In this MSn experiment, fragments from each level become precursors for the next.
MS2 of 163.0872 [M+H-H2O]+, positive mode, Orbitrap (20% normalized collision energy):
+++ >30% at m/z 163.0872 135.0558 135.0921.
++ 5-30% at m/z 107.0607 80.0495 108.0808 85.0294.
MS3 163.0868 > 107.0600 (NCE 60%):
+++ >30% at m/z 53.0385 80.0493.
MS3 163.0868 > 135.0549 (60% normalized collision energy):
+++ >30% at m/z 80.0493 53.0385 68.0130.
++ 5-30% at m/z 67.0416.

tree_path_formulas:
C9H11N2O+ -(C3H4O)-> C6H7N2+
C9H11N2O+ -(C2H4)-> C7H7N2O+
Q: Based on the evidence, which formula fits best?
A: C9H12N2O2
Q: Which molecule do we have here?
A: 3-cyclopropyl-1-ethyl-1H-pyrazole-4-carboxylic acid
Q: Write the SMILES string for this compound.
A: CCn1cc(C(=O)O)c(C2CC2)n1
